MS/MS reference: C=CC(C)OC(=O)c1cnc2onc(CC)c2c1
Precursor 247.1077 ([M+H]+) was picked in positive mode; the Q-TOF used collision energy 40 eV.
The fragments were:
>30%: 119.025, 165.030 | 5-30%: 82.030, 91.030, 93.046, 103.030, 109.040, 137.035, 147.020 | <5%: 81.046
